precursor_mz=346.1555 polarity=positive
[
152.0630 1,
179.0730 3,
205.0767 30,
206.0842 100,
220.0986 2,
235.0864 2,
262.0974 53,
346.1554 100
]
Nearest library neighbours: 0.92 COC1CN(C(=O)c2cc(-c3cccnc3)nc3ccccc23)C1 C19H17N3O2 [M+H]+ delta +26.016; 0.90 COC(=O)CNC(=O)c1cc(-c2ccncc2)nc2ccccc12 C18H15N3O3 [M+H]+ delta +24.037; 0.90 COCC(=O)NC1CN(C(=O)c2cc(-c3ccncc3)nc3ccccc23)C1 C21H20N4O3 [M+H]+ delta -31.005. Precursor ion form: [M+H]+. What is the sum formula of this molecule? C21H19N3O2. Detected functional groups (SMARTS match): amide, alcohol, benzene ring, pyridine. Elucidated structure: n1c(-c2ccncc2)cc(C(=O)N2CC(O)(C3CC3)C2)c2ccccc12. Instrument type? Bruker timsTOF Pro 2. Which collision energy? 20/40/60 eV combined. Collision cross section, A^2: 194.6.
